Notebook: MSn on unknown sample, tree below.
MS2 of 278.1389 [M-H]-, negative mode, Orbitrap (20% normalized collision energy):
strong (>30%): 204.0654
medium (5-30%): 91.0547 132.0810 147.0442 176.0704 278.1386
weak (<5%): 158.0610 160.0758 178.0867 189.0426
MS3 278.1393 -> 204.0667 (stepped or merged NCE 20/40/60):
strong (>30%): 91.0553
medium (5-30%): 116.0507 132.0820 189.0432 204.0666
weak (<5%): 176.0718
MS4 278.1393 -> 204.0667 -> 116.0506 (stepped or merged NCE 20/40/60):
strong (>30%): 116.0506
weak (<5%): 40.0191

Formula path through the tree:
C15H20NO4- -(C4H10O)-> C11H10NO3- -(C3H4O3)-> C8H6N-
{"formula": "C15H21NO4", "class": "Organic acids and derivatives > Carboxylic acids and derivatives", "name": "Boc-N-Me-Phe-OH", "smiles": "CN(C(=O)OC(C)(C)C)C(Cc1ccccc1)C(=O)O"}
